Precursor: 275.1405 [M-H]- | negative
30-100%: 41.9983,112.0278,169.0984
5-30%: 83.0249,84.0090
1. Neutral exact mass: 276.1474
2. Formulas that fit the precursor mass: C8H20N8OS (-1.1 ppm), C15H20N2O3 (+1.4 ppm), C13H22F2N2S (+2.2 ppm), C12H21FN2O4 (-2.7 ppm), C10H21ClN6O (+4.5 ppm); 6 CHNOPSFCl formulas within 5 ppm
3. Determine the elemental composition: C15H20N2O3
4. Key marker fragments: 41.9983 = cyanate
5. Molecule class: Organic acids and derivatives / Carboxylic acids and derivatives
6. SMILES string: CC(C)CC1NC(=O)C(Cc2ccc(O)cc2)NC1=O
7. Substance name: cyclo(L-Tyr-L-Leu)
8. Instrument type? Orbitrap ID-X
9. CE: 60% (normalized)
